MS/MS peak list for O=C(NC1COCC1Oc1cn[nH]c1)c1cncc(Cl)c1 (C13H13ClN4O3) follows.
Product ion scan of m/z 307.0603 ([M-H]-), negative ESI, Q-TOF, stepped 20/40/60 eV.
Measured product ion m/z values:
82.017:214 111.997:29[C5H3ClN-] 155.001:306[C6H4ClN2O-] 155.985:24 194.058:131[C8H8N3O3-] 197.012:64[C8H6ClN2O2-] 223.027:132[C10H8ClN2O2-] 307.062:999[C13H12ClN4O3-]
